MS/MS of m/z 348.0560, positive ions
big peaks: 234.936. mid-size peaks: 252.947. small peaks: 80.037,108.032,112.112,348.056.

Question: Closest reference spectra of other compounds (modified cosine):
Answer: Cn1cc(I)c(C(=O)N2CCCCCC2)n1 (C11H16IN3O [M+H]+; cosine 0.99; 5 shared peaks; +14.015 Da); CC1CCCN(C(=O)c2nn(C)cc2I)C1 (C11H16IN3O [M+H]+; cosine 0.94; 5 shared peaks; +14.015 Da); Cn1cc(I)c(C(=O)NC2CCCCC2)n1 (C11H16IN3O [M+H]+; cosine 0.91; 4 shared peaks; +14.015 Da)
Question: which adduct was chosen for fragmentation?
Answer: [M+H]+
Question: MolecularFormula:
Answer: C12H18IN3O
Question: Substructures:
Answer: amide, piperidine, pyrazole
Question: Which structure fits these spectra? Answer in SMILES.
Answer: CC1CC(C)CN(C(=O)c2nn(C)cc2I)C1
Question: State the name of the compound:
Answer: 1-[(4-iodo-1-methyl-1H-pyrazol-3-yl)carbonyl]-3,5-dimethylpiperidine
Question: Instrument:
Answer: Orbitrap ID-X
Question: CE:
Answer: 45% (normalized)
